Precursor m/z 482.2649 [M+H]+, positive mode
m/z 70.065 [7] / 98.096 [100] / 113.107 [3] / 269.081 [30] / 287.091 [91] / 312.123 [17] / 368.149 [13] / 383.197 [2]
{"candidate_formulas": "C27H35N3O5 (-0.1 ppm), C23H31F4N7 (-0.2 ppm), C27H41ClFNOS (-1.1 ppm), C26H40ClNO5 (-3.9 ppm), C18H40N7O4PS (-5.0 ppm); 67 CHNOPSFCl formulas within 5 ppm", "formula": "C27H35N3O5", "smiles": "CCC(=O)N1CCOc2c(cc(-c3cc(OC)cc(OC)c3)cc2C(=O)NC2CCCN(C)C2)C1", "instrument": "Orbitrap ID-X", "collision_energy": "45% (normalized)"}
